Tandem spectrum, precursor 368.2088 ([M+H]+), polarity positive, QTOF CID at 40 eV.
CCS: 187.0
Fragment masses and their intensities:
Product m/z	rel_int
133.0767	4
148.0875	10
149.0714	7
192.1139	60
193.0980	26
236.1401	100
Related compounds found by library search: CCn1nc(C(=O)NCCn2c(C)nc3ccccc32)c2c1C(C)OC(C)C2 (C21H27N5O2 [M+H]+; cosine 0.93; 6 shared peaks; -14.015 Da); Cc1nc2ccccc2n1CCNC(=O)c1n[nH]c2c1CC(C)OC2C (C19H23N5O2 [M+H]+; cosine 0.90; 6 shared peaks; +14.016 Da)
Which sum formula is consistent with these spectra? C20H25N5O2
Elemental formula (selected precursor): C20H26N5O2+
Note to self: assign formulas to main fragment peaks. 236.1401 C12H18N3O2+; 193.0980 C10H13N2O2+; 192.1139 C10H14N3O+; 149.0714 C8H9N2O+; 148.0875 C8H10N3+; 133.0767 C8H9N2+
Output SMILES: Cc1nc2ccccc2n1CCNC(=O)c1nn(C)c2c1CC(C)OC2C
